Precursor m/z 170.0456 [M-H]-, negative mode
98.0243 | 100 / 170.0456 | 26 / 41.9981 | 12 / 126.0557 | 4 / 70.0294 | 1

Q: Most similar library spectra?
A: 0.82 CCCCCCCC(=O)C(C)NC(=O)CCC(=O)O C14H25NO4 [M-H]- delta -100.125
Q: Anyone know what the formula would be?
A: C7H9NO4
Q: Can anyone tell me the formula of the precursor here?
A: C7H8NO4-
Q: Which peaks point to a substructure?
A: 41.9981 = cyanate
Q: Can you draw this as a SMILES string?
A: CC(C(=O)O)N1C(=O)CCC1=O
Q: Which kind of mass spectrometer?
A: Orbitrap ID-X
Q: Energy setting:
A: stepped or merged NCE 20/30/60
